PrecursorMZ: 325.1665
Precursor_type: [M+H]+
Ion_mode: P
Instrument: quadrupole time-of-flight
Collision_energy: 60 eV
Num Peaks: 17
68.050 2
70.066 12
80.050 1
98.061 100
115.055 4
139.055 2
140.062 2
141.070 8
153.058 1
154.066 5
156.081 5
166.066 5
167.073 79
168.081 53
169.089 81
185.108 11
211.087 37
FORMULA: C18H20N4O2
SMILES: CN1CC(NC(=O)NCc2cccc(-c3cccnc3)c2)CC1=O
